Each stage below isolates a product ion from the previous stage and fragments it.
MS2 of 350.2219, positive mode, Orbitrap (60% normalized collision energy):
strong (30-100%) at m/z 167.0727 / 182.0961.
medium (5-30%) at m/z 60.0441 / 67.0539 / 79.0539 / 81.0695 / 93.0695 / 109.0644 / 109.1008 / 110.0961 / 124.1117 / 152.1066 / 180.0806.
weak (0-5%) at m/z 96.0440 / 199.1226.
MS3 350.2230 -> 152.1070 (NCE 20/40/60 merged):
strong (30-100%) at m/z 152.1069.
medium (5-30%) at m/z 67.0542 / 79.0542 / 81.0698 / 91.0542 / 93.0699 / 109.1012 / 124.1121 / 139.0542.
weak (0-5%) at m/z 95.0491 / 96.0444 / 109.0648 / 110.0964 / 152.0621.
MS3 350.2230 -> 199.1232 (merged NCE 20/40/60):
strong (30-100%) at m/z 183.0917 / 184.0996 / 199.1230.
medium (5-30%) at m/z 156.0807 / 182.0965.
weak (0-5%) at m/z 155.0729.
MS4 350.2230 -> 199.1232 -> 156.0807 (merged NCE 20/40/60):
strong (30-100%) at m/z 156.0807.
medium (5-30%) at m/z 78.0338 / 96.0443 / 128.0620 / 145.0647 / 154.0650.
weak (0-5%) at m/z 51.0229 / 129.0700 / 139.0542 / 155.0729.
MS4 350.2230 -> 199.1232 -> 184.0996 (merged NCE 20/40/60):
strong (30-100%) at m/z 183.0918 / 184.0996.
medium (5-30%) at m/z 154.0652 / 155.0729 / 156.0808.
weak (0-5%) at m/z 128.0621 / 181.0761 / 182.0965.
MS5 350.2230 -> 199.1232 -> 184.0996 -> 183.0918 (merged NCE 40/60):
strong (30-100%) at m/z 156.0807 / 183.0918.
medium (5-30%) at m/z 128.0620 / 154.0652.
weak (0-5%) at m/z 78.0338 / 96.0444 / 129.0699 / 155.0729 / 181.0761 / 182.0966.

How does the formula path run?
C22H28N3O+ -(C13H14N2)-> C9H14NO+
C22H28N3O+ -(C9H13NO)-> C13H15N2+ -(C2H5N)-> C11H10N+
C22H28N3O+ -(C9H13NO)-> C13H15N2+ -(CH3)-> C12H12N2+ -(H)-> C12H11N2+
- Anyone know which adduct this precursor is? [M+H]+
- What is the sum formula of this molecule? C22H27N3O
- SMILES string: CC(NC(=O)CC1CC2CCC(C1)N2)c1ccc(-c2ccncc2)cc1
